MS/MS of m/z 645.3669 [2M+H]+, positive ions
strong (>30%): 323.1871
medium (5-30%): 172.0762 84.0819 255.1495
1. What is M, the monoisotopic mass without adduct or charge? 322.1794
2. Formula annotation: C19H22N4O
3. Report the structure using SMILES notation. CCc1cccc2c(C(=O)N3CCCC(n4ccnc4)C3)c[nH]c12
4. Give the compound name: 7-ethyl-3-[3-(1H-imidazol-1-yl)piperidine-1-carbonyl]-1H-indole
5. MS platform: Bruker timsTOF Pro 2
6. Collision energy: stepped 20/40/60 eV
7. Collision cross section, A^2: 244.4
